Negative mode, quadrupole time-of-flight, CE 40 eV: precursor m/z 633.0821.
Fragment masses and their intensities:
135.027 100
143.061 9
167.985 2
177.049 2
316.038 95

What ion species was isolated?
[2M-H]-
So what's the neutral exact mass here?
317.0446
Elemental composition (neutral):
C12H10F3N3O2S
Number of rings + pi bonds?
8
Elucidated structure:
C(c1ccccc1)C(Nc1nc(C(F)(F)F)ns1)C(=O)O
